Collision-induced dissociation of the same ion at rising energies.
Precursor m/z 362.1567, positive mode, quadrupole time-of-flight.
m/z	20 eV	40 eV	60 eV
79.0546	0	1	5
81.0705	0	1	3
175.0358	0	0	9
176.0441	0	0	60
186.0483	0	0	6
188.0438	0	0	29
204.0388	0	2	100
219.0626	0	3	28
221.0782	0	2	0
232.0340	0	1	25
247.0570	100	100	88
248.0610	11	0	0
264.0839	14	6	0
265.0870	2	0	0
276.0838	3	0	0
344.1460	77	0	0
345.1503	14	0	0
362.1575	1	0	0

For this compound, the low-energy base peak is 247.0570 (C14H9F2O2+) and the high-energy base peak is 204.0388 (C12H6F2O+).
{"adduct": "[M+H]+", "fragments": "344.1460 C20H20F2NO2+, 264.0839 C14H12F2NO2+, 247.0570 C14H9F2O2+, 232.0340 C13H6F2O2+, 219.0626 C13H9F2O+, 204.0388 C12H6F2O+, 188.0438 C12H6F2+, 176.0441 C11H6F2+", "formula": "C20H21F2NO3", "smiles": "COc1ccc(-c2ccc(C(=O)NCCC3(O)CCC3)c(F)c2)c(F)c1", "name": "2',3-difluoro-N-[2-(1-hydroxycyclobutyl)ethyl]-4'-methoxy-[1,1'-biphenyl]-4-carboxamide"}
